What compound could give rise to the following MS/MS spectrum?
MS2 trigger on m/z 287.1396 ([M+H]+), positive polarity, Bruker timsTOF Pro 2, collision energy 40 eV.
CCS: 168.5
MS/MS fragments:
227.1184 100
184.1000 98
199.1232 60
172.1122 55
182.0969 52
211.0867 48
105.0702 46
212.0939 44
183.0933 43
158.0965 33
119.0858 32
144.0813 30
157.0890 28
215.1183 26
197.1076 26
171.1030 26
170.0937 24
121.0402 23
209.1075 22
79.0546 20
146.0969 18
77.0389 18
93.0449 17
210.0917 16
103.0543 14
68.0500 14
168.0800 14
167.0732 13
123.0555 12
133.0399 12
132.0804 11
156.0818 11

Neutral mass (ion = [M+H]+): 287.1396 - 1.0073 = 286.1323 Da.
Considering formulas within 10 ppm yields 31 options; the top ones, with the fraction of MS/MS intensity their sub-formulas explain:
C16H18N2O3 +2.0 ppm, 100%
C10H19N6O2P +5.6 ppm, 97%
C14H15FN6 -6.6 ppm, 95%
C9H15FN8O2 +7.4 ppm, 100%
Coverage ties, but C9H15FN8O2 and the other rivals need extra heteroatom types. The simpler C16H18N2O3 is right (+2.0 ppm; RDBE 9).
Assigned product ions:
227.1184 C14H15N2O+, loss of C2H4O2
199.1232 C13H15N2+, loss of C3H4O3
184.1000 C12H12N2+, loss of C4H7O3
182.0969 C13H12N+, loss of C3H7NO3
172.1122 C12H14N+, loss of C4H5NO3
In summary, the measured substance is c1ccnc(Oc2cccc(C)c2C)c1NC(=O)COC, of composition C16H18N2O3.
